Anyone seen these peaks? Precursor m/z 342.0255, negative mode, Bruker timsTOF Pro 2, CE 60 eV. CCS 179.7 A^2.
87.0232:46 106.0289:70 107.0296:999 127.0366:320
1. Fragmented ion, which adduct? [M-H]-
2. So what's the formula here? C14H11F2NO5S
3. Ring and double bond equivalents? 9
4. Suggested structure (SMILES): Cc1cc(S(=O)(=O)Nc2ccc(C(=O)O)cc2O)c(F)cc1F
